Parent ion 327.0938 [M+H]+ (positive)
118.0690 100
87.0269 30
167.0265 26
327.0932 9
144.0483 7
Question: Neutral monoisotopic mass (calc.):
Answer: 326.0856
Question: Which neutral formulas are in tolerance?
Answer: C15H19ClN2O2S (+2.9 ppm), C15H13F3N2O3 (-4.0 ppm), C9H14N10S2 (+6.4 ppm); 83 CHNOPSFCl formulas within 10 ppm
Question: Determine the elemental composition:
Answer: C15H19ClN2O2S
Question: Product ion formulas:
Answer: 167.0265 C9H8ClO+, 118.0690 C5H12NS+, 87.0269 C4H7S+
Question: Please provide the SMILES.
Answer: CN(C(=O)NCc1cc(Cl)cc2c1OCC2)C1CCSC1
Question: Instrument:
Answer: Bruker timsTOF Pro 2
Question: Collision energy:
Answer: 20 eV
Question: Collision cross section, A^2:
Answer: 173.4
